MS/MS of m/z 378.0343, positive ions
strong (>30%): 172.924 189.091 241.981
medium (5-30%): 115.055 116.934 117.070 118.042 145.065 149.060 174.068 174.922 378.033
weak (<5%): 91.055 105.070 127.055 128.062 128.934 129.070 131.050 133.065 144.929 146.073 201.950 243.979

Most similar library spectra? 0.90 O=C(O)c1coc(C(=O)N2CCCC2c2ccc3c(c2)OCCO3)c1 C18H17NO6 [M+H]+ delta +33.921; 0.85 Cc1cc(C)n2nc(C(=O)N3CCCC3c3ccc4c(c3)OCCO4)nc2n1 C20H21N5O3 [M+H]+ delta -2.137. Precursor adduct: [M+H]+. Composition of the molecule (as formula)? C17H16BrNO4. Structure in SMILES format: O=C(c1occc1Br)N1CCCC1c1cccc2c1OCCO2. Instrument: Bruker timsTOF Pro 2. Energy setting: stepped 20/40/60 eV. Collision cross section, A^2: 168.1.
